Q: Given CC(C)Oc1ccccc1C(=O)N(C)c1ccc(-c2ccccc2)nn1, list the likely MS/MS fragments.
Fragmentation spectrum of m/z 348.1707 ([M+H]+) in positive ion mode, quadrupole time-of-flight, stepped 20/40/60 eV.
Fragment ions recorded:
strong (> 30 %):
121.029	163.076
medium (5–30 %):
93.034	134.061	145.065	176.107	186.103	348.171
